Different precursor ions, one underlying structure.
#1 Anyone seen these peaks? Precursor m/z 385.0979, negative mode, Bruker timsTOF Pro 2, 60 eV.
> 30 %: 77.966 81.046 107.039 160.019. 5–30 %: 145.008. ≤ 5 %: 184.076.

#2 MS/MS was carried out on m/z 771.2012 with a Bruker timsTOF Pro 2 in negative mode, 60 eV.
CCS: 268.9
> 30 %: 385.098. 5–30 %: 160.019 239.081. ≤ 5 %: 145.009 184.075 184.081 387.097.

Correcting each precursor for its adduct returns 386.1052 from 385.0979 as [M-H]-; 386.1042 from 771.2012 as [2M-H]-.
Formula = C18H18N4O4S
Fragments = from the [M-H]- precursor, 160.019 C4H6N3O2S-; 145.008 C4H5N2O2S-; 81.046 C4H5N2-; 77.966 NO2S-
Smiles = N(C(=O)CNS(=O)(=O)c1cn(C)cn1)c1ccc(Oc2ccccc2)cc1
